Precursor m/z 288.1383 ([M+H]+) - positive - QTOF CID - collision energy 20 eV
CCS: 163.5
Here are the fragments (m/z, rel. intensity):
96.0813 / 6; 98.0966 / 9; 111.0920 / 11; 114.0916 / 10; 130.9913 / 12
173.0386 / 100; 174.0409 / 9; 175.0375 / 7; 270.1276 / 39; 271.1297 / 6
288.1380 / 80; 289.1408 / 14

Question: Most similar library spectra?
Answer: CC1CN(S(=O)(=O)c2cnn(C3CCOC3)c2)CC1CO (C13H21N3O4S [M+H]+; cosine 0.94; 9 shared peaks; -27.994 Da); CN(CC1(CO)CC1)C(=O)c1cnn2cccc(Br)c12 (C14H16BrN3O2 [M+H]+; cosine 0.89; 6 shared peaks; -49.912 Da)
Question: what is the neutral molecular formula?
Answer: C12H21N3O3S
Question: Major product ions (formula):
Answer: 270.1276 C12H20N3O2S+, 173.0386 C6H9N2O2S+, 130.9913 C3H3N2O2S+
Question: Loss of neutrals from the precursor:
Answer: H2O (water) to 270.1276
Question: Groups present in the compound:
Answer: alcohol, sulfonamide, pyrrolidine, pyrazole
Question: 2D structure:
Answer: S(=O)(=O)(c1cnn(C(C)C)c1)N1CC(C)C(CO)C1
